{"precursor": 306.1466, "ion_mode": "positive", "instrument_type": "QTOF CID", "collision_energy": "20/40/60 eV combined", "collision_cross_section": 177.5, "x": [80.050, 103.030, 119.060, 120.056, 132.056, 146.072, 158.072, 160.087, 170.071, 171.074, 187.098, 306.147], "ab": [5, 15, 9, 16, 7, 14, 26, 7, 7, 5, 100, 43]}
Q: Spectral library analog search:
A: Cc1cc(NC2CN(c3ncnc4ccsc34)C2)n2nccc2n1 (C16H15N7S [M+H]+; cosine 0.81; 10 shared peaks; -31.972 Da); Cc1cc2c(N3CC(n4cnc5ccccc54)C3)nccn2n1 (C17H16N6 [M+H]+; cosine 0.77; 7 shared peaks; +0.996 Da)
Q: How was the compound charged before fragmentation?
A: [M+H]+
Q: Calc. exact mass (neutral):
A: 305.1389
Q: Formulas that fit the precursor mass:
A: C16H15N7 (+1.4 ppm), C8H16F5N7 (+1.9 ppm), C10H22F3N3O2S (+2.8 ppm), C12H21ClFN5O (-8.3 ppm); 28 CHNOPSFCl formulas within 10 ppm
Q: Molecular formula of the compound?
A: C16H15N7
Q: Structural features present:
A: nitrile; pyridine; pyrazole
Q: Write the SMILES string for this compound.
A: Cc1cc2c(N3CC(Nc4ncccc4C#N)C3)nccn2n1
